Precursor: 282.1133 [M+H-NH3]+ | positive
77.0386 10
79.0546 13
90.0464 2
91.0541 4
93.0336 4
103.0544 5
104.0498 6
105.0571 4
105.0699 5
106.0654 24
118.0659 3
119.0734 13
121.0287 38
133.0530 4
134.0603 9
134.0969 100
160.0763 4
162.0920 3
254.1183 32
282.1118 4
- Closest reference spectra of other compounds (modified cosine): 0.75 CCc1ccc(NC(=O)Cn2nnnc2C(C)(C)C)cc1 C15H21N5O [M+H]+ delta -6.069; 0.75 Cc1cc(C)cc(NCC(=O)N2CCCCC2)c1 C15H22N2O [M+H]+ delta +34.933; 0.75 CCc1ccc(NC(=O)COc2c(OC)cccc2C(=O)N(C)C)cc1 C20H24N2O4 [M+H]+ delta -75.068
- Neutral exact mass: 298.1317
- So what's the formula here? C17H18N2O3
- What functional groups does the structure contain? amide; benzene ring
- Top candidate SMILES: O=C(N)c1ccccc1OCC(=O)Nc1cccc(CC)c1
- MS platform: Bruker timsTOF Pro 2
- Energy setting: 20/40/60 eV combined
- Collision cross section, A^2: 166.2
